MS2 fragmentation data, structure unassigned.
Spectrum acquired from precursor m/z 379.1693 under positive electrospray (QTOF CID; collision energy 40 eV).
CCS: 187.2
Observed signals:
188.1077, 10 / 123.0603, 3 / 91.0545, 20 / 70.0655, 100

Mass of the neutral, [M+H]+ basis: 379.1693 - 1.0073 = 378.1620 Da
Only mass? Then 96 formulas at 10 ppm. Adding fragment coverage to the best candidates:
C17H20F2N6O2 +1.2 ppm, 100%
C19H26N2O4S +1.8 ppm, 100%
C14H21F3N6O3 -1.9 ppm, 100%
C12H21ClF2N10 +3.4 ppm, 100%
Same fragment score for C19H26N2O4S and C17H20F2N6O2; reported formula C19H26N2O4S (error +1.8 ppm, RDBE 8).
Observed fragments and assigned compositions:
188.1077 C12H14NO+, loss of C7H13NO3S
91.0545 C7H7+, loss of C12H20N2O4S; benzyl/tropylium
70.0655 C4H8N+, loss of C15H19NO4S; pyrrolinium (proline/pyrrolidine immonium)
Suggested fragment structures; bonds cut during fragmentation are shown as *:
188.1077 *C1CCCN1C(=O)Cc1ccccc1
91.0545 *Cc1ccccc1
70.0655 *C1CCCN1*
Assigned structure CC1(C)CN(C(=O)C2CCCN2C(=O)Cc2ccccc2)CCS1(=O)=O; molecular formula C19H26N2O4S.
